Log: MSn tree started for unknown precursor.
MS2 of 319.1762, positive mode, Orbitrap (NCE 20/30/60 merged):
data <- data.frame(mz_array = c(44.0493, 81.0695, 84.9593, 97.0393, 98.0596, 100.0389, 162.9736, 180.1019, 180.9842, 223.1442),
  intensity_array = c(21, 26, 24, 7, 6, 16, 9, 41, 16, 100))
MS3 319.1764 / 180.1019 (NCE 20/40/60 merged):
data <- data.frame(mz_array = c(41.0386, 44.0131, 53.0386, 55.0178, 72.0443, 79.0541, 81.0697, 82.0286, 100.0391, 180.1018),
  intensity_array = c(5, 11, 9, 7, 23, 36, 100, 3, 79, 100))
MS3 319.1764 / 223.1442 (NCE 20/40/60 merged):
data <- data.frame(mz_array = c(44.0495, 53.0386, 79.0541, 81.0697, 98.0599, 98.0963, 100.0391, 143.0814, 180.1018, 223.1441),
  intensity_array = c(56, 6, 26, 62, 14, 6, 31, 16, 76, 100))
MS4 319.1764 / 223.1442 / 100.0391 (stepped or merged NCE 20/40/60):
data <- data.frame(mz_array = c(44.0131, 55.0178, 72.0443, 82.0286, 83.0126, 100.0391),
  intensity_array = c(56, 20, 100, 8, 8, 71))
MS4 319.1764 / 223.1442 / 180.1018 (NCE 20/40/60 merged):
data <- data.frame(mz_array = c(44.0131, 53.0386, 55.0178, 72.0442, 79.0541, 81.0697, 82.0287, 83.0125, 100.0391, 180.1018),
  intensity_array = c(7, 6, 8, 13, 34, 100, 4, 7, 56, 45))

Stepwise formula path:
C16H23N4O3+, minus C6H9N3O gives C10H14NO2+
C16H23N4O3+, minus C4H4N2O gives C12H19N2O2+, minus C8H13N gives C4H6NO2+
C16H23N4O3+, minus C4H4N2O gives C12H19N2O2+, minus C2H5N gives C10H14NO2+
Ion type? [M+H]+. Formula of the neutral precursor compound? C16H22N4O3. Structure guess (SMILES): CN1CC(C(=O)NC2CCC(Oc3ncccn3)CC2)CC1=O.
